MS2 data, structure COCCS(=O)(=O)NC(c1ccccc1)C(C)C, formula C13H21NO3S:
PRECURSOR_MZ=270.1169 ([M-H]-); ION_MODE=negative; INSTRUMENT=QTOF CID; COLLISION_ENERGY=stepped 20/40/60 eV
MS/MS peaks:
over 30%:
270.117 [C13H20NO3S-], 123.013 [C3H7O3S-], 227.063 [C10H13NO3S-]
5 to 30%:
168.012 [C7H6NO2S-], 63.963 [O2S-], 168.009, 64.970 [HO2S-]
up to 5%:
238.091 [C12H16NO2S-]
